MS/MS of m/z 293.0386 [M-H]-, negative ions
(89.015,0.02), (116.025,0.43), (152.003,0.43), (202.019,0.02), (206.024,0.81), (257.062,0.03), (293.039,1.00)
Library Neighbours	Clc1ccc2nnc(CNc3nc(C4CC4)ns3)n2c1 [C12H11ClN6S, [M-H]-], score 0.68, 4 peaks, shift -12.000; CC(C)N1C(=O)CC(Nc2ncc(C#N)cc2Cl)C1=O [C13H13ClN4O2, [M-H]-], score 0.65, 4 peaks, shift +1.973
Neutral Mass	294.0454
Formula	C11H11ClN6S
Groups	pyridine, aryl chloride
Smiles	CCc1nsc(NCc2nnc3ccc(Cl)cn23)n1
Instrument	Bruker timsTOF Pro 2
Collision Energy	20 eV
Ccs	164.6
